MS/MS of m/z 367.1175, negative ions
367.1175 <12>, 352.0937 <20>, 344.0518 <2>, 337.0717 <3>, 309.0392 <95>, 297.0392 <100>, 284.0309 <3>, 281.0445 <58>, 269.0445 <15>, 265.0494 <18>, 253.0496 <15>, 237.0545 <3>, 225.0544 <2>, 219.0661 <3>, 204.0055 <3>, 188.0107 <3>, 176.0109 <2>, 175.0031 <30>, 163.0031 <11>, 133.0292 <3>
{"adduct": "[M-H]-", "neutral_mass": "368.1260", "candidate_formulas": "C10H22F2N2O10 (+1.4 ppm), C21H20O6 (-3.3 ppm), C25H20OS (+3.5 ppm); 53 CHNOPSFCl formulas within 5 ppm", "formula": "C21H20O6", "fragments": "297.0392 C16H9O6-; 281.0445 C16H9O5-; 175.0031 C9H3O4-", "class": "Phenylpropanoids and polyketides > Flavonoids > Flavones", "np_class": "Shikimates and Phenylpropanoids; Flavonoids; Flavonols", "smiles": "COc1ccc(-c2oc3c(CC=C(C)C)c(O)cc(O)c3c(=O)c2O)cc1", "name": "Icaritin", "main_family": "Berberidaceae", "instrument": "Orbitrap ID-X", "collision_energy": "45% (normalized)"}
